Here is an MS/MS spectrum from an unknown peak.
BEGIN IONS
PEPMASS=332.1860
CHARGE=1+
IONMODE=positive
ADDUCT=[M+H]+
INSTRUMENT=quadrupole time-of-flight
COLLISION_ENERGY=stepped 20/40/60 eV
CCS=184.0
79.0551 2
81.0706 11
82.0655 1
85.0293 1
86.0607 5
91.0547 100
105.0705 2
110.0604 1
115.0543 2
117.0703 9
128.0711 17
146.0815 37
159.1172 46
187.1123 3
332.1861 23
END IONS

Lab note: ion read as [M+H]+, so M = 332.1860 - 1.0073 = 331.1787 Da.
Candidate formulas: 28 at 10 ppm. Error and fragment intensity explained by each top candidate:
C12H25N7O2S -1.0 ppm, 74%
C19H25NO4 +1.1 ppm, 92%
C13H26N5O3P +4.2 ppm, 90%
C12H22FN7O3 +5.8 ppm, 91%
C15H21N7O2 +9.2 ppm, 76%
Tie-break: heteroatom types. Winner C19H25NO4 (+1.1 ppm, RDBE 8); runner-up C12H22FN7O3 needs more element kinds.
Product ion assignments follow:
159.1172 C12H15+, loss of C7H11NO4
146.0815 C6H12NO3+, loss of C13H14O
128.0711 C6H10NO2+, loss of C13H16O2
117.0703 C9H9+, loss of C10H17NO4
91.0547 C7H7+, loss of C12H19NO4; benzyl/tropylium
86.0607 C4H8NO+, loss of C15H18O3
81.0706 C6H9+, loss of C13H17NO4
Correct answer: O=C(O)CC1CN(C(=O)C2CCC(c3ccccc3)CC2)CCO1 with formula C19H25NO4
